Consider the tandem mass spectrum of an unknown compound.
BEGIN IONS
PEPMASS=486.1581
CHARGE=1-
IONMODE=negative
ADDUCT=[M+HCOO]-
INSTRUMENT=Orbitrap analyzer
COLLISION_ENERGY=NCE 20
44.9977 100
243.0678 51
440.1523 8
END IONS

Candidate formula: C25H20FN5O2
Give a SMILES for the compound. O=C(NCCn1ncc2c(=O)n(Cc3ccc(F)cc3)cnc21)c1cccc2ccccc12
